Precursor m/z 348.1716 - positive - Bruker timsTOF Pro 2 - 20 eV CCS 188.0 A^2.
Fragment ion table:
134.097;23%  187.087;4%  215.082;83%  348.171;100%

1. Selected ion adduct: [M+H]+
2. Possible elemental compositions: C20H26ClNO2 (-2.5 ppm), C21H21N3O2 (+2.7 ppm), C11H27F2N5OS2 (+5.2 ppm); 51 CHNOPSFCl formulas within 10 ppm
3. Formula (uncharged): C21H21N3O2
4. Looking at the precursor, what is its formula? C21H22N3O2+
5. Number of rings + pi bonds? 13
6. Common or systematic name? 2-[4-oxo-4-(1,2,3,4-tetrahydroisoquinolin-2-yl)butyl]-3,4-dihydroquinazolin-4-one
7. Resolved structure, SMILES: O=C(CCCc1nc2ccccc2c(=O)[nH]1)N1CCc2ccccc2C1
